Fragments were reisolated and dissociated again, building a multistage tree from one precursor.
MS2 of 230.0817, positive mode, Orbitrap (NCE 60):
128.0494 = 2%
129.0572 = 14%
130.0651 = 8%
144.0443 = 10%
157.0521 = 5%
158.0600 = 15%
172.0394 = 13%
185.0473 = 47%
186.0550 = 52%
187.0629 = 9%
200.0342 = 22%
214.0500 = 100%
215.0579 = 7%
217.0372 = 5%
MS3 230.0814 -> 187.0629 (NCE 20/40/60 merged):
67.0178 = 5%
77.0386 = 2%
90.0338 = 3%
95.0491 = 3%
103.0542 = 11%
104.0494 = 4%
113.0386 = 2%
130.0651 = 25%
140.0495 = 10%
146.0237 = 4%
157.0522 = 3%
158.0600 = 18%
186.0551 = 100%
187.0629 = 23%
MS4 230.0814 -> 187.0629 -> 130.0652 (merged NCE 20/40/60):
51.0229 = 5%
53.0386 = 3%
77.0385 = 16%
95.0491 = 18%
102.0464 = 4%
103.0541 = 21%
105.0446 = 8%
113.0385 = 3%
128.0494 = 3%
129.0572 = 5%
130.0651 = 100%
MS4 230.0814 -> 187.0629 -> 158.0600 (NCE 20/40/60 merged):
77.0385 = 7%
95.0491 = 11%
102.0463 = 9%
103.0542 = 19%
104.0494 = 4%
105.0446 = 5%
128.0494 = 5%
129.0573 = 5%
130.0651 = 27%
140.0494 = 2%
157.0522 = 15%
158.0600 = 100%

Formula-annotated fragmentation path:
C13H12NO3+ -(C2H3O)-> C11H9NO2+ -(CHO)-> C10H8NO+
Precursor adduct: [M+H]+. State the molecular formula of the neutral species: C13H11NO3. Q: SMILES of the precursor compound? COc1ccc2nc3occc3c(OC)c2c1. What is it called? Pteleine.
